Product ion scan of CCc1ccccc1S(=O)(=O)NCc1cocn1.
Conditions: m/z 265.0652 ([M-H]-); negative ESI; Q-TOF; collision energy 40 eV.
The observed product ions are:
**strong (> 30 %)** 169.0324 [C8H9O2S-] 184.0438 [C8H10NO2S-]
**medium (5–30 %)** 63.9625 [O2S-] 95.0265 [C4H3N2O-] 105.0714 [C8H9-] 121.0654 130.0655 142.9924 [C4H3N2O2S-] 210.0630
**weak (≤ 5 %)** 78.9760 106.0411 149.0089 [C8H5OS-]
